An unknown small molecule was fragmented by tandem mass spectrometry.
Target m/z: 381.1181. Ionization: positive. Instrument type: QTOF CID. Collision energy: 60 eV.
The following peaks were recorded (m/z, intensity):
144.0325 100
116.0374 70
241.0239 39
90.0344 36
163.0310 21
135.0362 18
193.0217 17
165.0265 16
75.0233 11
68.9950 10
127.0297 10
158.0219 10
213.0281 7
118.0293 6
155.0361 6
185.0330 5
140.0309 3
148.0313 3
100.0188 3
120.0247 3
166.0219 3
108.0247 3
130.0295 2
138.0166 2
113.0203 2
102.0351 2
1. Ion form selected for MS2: [M+H]+
2. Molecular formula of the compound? C17H15F3N4O3
3. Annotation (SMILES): N#CC1(CNC(=O)c2cccc(-c3noc(C(F)(F)F)n3)c2)CCOCC1
